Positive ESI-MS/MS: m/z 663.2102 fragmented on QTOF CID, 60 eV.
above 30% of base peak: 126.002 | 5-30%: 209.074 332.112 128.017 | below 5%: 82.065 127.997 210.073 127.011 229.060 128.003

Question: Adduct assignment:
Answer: [2M+H]+
Question: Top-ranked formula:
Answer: C13H21N3O3S2
Question: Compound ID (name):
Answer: N-[1-(3-methyl-1,2-thiazole-4-carbonyl)piperidin-4-yl]propane-1-sulfonamide
Question: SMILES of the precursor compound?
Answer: s1cc(C(=O)N2CCC(NS(=O)(=O)CCC)CC2)c(C)n1
